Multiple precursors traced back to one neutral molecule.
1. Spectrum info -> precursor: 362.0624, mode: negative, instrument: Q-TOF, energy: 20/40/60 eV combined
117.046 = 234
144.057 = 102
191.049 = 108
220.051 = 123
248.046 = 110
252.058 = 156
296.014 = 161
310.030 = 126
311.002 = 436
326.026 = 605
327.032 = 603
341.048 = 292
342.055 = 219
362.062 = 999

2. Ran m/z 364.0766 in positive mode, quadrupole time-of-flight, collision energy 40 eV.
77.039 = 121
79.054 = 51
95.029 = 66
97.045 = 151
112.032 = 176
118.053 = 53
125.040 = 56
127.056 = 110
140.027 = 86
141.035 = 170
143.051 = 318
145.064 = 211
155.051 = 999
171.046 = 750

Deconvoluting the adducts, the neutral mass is 363.0697 from 362.0624 as [M-H]-, 363.0693 from 364.0766 as [M+H]+.
1. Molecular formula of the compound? C16H14FN3O4S
2. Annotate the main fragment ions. from the [M-H]- precursor, 342.055 C16H12N3O4S-, 327.032 C15H9N3O4S-, 326.026 C15H8N3O4S-, 311.002 C14H5N3O4S-
3. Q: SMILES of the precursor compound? n1cc(NS(=O)(=O)c2cc(OC)c(OC)cc2F)nc2ccccc12
